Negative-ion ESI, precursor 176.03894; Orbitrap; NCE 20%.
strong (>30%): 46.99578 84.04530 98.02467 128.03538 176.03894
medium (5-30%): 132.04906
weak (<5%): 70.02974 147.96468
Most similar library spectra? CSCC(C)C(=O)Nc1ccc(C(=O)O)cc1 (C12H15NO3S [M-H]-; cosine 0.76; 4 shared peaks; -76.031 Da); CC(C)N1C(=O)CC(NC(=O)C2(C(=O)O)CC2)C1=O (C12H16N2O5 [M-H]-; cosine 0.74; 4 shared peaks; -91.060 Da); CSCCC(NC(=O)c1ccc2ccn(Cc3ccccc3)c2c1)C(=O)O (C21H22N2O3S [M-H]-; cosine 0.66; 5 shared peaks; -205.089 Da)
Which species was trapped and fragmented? [M-H]-
Monoisotopic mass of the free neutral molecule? 177.0460
Candidate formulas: C4H5F2N5O (0.0 ppm), C6H11NO3S (+1.4 ppm), C6H9ClFN3 (-3.9 ppm)
What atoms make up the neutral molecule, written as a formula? C6H11NO3S
MS2 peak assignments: 128.03538 C5H6NO3-, 98.02467 C4H4NO2-, 46.99578 CH3S-
What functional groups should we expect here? carboxylic acid, thioether
Tentative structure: CSCCC(NC=O)C(=O)O
Any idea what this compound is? N-formyl-L-methionine
